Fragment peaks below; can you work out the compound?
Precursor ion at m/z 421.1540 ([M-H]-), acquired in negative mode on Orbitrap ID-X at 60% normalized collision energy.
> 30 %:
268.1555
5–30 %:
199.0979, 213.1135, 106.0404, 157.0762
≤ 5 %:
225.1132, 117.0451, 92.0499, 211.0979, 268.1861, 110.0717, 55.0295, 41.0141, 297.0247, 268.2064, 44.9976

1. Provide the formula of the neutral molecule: C22H23ClN6O
2. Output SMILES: Cc1cc(Nc2ccccc2)nc(N2CCN(C(=O)Nc3ccc(Cl)cc3)CC2)n1
3. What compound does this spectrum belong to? N-(4-CHLOROPHENYL)-4-[4-METHYL-6-(PHENYLAMINO)PYRIMIDIN-2-YL]PIPERAZINE-1-CARBOXAMIDE
